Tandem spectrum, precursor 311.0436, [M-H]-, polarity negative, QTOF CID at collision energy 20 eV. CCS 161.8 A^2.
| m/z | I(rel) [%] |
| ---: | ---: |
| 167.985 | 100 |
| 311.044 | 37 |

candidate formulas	C9H11F3N4O3S (+1.5 ppm), C19H11ClF2 (-2.7 ppm), C14H16O4S2 (+6.0 ppm); 79 CHNOPSFCl formulas within 10 ppm
formula	C9H11F3N4O3S
smiles	O=C(Nc1nnc(C(F)(F)F)s1)NC1(CO)CCOC1
